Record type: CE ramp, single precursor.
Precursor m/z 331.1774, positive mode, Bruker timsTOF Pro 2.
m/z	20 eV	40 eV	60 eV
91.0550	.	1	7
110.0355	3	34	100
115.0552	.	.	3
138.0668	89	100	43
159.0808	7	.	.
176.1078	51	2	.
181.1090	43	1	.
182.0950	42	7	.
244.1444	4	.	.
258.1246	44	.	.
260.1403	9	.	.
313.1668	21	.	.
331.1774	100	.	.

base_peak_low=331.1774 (C17H23N4O3+); base_peak_high=110.0355 (C4H4N3O+)
What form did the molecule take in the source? [M+H]+
Q: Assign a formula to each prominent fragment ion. 313.1668 C17H21N4O2+; 181.1090 C8H13N4O+; 176.1078 C11H14NO+; 138.0668 C6H8N3O+; 110.0355 C4H4N3O+
Formula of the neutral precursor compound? C17H22N4O3
Candidate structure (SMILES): CCn1nc(C)c(C(=O)N2CCOC(c3cccc(OC)c3)C2)n1
